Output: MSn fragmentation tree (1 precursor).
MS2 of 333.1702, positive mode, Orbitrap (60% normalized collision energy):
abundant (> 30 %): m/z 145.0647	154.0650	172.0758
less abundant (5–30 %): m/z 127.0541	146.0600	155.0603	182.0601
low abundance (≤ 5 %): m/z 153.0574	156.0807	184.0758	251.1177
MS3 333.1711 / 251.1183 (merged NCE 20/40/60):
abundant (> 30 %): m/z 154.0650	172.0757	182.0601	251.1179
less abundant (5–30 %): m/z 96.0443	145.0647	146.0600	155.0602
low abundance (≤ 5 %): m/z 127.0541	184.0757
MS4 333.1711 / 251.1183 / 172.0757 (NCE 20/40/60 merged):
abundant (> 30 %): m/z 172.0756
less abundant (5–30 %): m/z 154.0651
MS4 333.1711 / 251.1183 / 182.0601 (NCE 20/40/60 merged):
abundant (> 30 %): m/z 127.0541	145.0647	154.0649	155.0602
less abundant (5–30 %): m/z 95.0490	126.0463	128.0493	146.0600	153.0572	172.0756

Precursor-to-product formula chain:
C20H21N4O+, minus C4H6N2 gives C16H15N2O+, minus C4H7N gives C12H8NO+
How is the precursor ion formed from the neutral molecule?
[M+H]+
Which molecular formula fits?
C20H20N4O
SMILES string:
N1(C(=O)c2cncc(-c3ccccc3)c2)CCC(n2cc(C)cn2)C1
